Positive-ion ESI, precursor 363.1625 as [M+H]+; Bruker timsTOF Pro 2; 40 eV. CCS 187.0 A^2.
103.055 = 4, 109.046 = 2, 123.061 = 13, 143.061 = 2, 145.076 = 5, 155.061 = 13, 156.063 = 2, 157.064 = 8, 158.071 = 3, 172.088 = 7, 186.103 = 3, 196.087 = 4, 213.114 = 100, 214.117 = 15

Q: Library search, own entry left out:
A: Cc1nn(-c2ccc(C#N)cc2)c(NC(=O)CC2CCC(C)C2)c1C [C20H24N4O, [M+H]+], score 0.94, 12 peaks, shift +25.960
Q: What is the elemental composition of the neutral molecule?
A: C21H19FN4O
Q: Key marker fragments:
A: 109.046 = fluorobenzyl
Q: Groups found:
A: amide, nitrile, benzene ring, pyrazole, aryl fluoride
Q: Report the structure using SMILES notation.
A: c1cc(C#N)ccc1-n1nc(C)c(C)c1NC(=O)CCc1cccc(F)c1
